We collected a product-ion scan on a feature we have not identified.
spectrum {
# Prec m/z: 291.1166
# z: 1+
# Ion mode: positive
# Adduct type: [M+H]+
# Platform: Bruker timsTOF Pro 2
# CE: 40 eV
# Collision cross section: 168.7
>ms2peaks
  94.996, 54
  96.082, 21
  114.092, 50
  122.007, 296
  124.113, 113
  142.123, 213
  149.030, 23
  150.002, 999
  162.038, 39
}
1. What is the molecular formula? C15H18N2O2S
2. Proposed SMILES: CC1CN(C(=O)c2cc3sccc3[nH]2)CC2(CCC2)O1
